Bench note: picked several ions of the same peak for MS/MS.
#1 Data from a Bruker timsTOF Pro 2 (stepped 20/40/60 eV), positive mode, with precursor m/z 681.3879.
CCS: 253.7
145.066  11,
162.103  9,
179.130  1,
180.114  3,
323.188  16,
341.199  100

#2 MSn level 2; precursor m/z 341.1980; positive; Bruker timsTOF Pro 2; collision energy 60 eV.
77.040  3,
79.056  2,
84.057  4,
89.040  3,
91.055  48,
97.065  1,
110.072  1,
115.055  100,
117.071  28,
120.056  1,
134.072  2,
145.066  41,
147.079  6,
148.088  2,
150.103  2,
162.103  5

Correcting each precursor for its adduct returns 340.1903 from 681.3879 as [2M+H]+, 340.1907 from 341.1980 as [M+H]+.
Anyone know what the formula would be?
C19H24N4O2
Product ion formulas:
from the [2M+H]+ precursor, 341.199 C19H25N4O2+, 323.188 C19H23N4O+, 180.114 C9H14N3O+, 162.103 C9H12N3+, 145.066 C10H9O+
2D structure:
Cn1cnnc1C1CC(O)C(CNC(=O)c2cccc(C3CC3)c2)C1
